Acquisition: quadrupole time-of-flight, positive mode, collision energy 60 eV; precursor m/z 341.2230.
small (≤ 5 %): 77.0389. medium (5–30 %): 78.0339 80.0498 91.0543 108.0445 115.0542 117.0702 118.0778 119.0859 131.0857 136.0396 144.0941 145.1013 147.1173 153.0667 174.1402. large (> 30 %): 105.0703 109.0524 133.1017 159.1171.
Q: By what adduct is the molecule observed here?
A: [M+H]+
Q: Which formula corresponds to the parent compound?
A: C21H28N2O2
Q: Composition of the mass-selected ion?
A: C21H29N2O2+
Q: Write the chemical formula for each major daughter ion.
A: 159.1171 C12H15+; 109.0524 C6H7NO+; 105.0703 C8H9+
Q: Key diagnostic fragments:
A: 91.0543 = benzyl/tropylium
Q: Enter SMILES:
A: Cc1cc(C(C)(C)C)cc(C)c1CCNC(=O)c1ccn(C)c(=O)c1
